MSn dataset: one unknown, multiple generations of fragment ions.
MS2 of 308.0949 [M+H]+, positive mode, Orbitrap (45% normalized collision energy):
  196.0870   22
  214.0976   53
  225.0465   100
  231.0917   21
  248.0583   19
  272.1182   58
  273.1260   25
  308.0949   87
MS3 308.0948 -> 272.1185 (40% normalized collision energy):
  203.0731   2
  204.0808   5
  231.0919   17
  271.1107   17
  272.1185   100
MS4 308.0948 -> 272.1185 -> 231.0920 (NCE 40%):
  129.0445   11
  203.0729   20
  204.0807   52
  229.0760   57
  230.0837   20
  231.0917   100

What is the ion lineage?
C18H15ClN3+ -(ClH)-> C18H14N3+ -(C2H3N)-> C16H11N2+
What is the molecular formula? C18H14ClN3. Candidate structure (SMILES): Cc1nnc2n1-c1ccccc1C(c1ccc(Cl)cc1)=CC2.
